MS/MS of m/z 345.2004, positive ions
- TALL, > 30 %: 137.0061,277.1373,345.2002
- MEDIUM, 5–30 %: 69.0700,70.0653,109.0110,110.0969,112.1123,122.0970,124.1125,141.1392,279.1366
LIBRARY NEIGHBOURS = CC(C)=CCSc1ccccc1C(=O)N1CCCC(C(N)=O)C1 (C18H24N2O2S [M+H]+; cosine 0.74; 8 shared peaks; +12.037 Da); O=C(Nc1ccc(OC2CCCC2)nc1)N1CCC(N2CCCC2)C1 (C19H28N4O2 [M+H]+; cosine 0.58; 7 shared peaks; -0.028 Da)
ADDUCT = [M+H]+
FORMULA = C20H28N2OS
FRAGMENTS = 277.1373 C15H21N2OS+, 137.0061 C7H5OS+, 109.0110 C6H5S+
DIAGNOSTIC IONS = 70.0653 = pyrrolinium (proline/pyrrolidine immonium), 69.0700 = prenyl cation
GROUPS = amide; tertiary amine; thioether; benzene ring; pyrrolidine; prenyl
SMILES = CC(C)=CCSc1ccccc1C(=O)NCC1CCN(C2CC2)C1
NAME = N-[(1-cyclopropylpyrrolidin-3-yl)methyl]-2-[(3-methylbut-2-en-1-yl)sulfanyl]benzamide
INSTRUMENT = Bruker timsTOF Pro 2
COLLISION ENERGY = stepped 20/40/60 eV
CCS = 182.7
